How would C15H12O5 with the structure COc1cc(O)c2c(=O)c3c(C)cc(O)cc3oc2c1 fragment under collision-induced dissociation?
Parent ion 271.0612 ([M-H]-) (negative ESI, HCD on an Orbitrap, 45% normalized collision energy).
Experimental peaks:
227.034,2  228.042,12  256.036,100  271.060,4
